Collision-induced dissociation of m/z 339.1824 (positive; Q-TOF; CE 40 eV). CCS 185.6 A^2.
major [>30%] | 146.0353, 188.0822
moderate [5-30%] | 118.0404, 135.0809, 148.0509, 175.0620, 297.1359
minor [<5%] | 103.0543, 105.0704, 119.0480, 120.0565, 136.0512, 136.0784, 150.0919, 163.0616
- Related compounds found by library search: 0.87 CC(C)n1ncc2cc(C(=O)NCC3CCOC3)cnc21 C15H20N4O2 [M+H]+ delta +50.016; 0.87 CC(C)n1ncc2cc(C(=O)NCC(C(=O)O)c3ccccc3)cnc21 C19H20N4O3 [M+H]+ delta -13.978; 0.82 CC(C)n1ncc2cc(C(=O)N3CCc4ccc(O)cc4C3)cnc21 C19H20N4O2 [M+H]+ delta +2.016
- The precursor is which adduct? [M+H]+
- What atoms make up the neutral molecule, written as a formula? C19H22N4O2
- Annotate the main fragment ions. 188.0822 C10H10N3O+; 148.0509 C7H6N3O+; 146.0353 C7H4N3O+
- Which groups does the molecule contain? amide; methoxy; benzene ring; pyridine; pyrazole
- Which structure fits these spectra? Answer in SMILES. COc1ccccc1CCNC(=O)c1cnc2c(cnn2C(C)C)c1
